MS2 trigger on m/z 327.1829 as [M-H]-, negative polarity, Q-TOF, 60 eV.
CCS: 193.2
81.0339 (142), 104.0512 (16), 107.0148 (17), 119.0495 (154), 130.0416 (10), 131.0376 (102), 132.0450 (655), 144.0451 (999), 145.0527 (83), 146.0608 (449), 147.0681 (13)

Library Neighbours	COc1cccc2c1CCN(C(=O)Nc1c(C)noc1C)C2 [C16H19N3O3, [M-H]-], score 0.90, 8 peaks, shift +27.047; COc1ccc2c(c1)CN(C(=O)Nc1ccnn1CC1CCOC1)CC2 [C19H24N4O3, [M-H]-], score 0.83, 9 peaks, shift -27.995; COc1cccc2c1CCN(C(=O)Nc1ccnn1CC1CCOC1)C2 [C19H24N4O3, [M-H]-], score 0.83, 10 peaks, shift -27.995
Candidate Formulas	C18H24N4O2 (+0.8 ppm), C12H30Cl2N6 (-2.2 ppm), C13H25ClN8 (+3.4 ppm); 30 CHNOPSFCl formulas within 10 ppm
Formula	C18H24N4O2
Fragments	146.0608 C9H8NO-; 145.0527 C7H5N4-; 144.0451 C9H6NO-; 132.0450 C8H6NO-; 131.0376 C6H3N4-; 119.0495 C8H7O-
Smiles	C(C)(C)Cn1cc(NC(=O)N2CCc3c(cccc3OC)C2)cn1
Name	5-methoxy-N-[1-(2-methylpropyl)-1H-pyrazol-4-yl]-1,2,3,4-tetrahydroisoquinoline-2-carboxamide
